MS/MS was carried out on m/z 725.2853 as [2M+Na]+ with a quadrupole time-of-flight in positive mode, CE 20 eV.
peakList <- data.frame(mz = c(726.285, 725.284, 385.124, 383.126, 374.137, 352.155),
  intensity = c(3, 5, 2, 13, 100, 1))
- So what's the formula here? C21H21NO4
- Assign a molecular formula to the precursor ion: C42H42N2NaO8+
